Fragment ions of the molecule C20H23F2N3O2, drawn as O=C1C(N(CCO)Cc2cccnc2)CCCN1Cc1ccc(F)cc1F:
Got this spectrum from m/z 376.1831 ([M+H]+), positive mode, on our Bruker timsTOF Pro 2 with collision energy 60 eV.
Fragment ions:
mz: 65.0387 height: 0.08 / mz: 84.0808 height: 0.03 / mz: 92.0498 height: 0.69 / mz: 94.0655 height: 0.08 / mz: 112.0762 height: 0.03 / mz: 127.0358 height: 1.00 / mz: 196.0943 height: 0.03
CCS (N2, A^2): 186.8
